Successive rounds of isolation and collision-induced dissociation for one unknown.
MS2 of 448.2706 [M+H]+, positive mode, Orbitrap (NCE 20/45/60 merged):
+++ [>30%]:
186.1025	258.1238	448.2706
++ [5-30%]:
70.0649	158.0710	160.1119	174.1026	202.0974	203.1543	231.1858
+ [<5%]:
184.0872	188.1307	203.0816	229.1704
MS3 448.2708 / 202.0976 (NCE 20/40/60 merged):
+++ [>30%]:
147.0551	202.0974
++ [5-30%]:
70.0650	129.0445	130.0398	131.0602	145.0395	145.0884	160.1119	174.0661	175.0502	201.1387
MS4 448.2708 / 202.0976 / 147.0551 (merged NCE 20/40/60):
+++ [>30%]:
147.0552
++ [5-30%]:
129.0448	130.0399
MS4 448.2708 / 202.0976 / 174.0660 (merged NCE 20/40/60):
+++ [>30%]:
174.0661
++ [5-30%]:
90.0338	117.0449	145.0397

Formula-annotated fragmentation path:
C26H34N5O2+, minus C15H22N2O gives C11H12N3O+, minus C3H5N gives C8H7N2O+
C26H34N5O2+, minus C15H22N2O gives C11H12N3O+, minus C2H4 gives C9H8N3O+
{"formula": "C26H33N5O2", "smiles": "CCOC(=O)c1nc(NCCCN2CCN(c3cc(C)ccc3C)CC2)c2ccccc2n1"}
